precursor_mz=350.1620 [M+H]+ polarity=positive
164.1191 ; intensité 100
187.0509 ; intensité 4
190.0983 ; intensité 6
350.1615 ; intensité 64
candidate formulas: C16H20FN5O3 (-0.8 ppm), C17H24N3O3P (-2.3 ppm), C19H19N5O2 (+2.4 ppm), C15H25ClFN3O3 (-6.1 ppm), C17H29Cl2NO2 (-8.1 ppm); 55 CHNOPSFCl formulas within 10 ppm
formula: C19H19N5O2
smiles: O=C(c1nn(-c2ccccc2)cc1O)N1CCCCC1c1ncccn1
instrument: Bruker timsTOF Pro 2
collision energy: 20 eV
ccs: 183.6
